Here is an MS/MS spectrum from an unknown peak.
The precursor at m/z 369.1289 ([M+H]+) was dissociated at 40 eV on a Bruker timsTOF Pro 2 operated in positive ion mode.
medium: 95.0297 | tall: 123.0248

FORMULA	C17H21FN2O4S
NAME	2-[4-(4-fluorobenzoyl)-1,4-diazepane-1-carbonyl]-1lambda6-thiolane-1,1-dione
SMILES	O=C(c1ccc(F)cc1)N1CCCN(C(=O)C2CCCS2(=O)=O)CC1
